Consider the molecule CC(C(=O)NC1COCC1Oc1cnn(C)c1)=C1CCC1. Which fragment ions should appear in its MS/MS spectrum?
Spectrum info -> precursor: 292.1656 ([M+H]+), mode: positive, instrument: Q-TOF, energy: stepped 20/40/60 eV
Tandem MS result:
ABUNDANT (> 30 %)	79.055 [C6H7+], 81.070 [C6H9+], 109.065 [C7H9O+]
LESS ABUNDANT (5–30 %)	77.039 [C6H5+], 178.123 [C11H16NO+], 292.166 [C15H22N3O3+]
LOW ABUNDANCE (≤ 5 %)	150.092 [C9H12NO+], 167.082 [C8H11N2O2+], 184.109 [C8H14N3O2+]
